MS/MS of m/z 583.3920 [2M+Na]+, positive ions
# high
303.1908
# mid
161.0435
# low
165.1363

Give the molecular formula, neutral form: C13H24N6O
Note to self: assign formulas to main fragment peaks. 303.1908 C13H24N6NaO+, 161.0435 C5H6N4NaO+
Structure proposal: CC(C)C1CN(C)CCN1C(=O)NCc1ncn(C)n1
Compound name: 4-methyl-N-[(1-methyl-1H-1,2,4-triazol-3-yl)methyl]-2-(propan-2-yl)piperazine-1-carboxamide
Instrument: Bruker timsTOF Pro 2
Which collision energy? 40 eV
CCS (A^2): 245.3
